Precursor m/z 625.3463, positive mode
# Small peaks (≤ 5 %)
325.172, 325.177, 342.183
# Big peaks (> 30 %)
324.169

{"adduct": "[2M+Na]+", "neutral_mass": "301.1790", "formula": "C17H23N3O2", "rdbe": "8", "instrument": "Bruker timsTOF Pro 2", "collision_energy": "stepped 20/40/60 eV", "ccs": "273.8"}
